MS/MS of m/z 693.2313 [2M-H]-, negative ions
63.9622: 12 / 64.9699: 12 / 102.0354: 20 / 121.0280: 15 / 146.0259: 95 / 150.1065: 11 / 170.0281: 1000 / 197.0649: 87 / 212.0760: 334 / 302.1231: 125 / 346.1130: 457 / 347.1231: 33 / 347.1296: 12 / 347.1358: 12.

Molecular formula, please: C18H21NO4S. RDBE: 9. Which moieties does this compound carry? carboxylic acid; sulfonamide; benzene ring. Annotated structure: Cc1cc(C)c(C)c(S(=O)(=O)NCc2ccc(C(=O)O)cc2)c1C. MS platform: Bruker timsTOF Pro 2. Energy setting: 60 eV. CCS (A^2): 253.0.
